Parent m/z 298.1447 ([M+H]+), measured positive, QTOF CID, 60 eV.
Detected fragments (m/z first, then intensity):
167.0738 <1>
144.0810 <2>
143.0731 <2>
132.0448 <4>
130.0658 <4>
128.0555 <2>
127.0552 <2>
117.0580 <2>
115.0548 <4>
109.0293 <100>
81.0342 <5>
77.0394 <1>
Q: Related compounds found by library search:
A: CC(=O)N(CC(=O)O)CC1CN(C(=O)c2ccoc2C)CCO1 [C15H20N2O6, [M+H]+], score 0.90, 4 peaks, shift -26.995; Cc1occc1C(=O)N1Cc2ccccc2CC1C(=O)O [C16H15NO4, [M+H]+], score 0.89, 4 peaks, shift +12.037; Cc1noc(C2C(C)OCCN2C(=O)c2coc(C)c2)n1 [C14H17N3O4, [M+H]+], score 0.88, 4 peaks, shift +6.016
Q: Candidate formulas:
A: C12H25Cl2N3O (-0.1 ppm), C18H19NO3 (+3.1 ppm), C16H21F2NS (+3.9 ppm), C13H28ClNS2 (+7.6 ppm), C15H23NO3S (-8.2 ppm); 25 CHNOPSFCl formulas within 10 ppm
Q: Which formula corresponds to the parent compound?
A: C18H19NO3
Q: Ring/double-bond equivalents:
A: 10
Q: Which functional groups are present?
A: amide; benzene ring; furan
Q: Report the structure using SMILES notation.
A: O1CCC2(CC1)CN(C(=O)c1occc1C)c1ccccc12
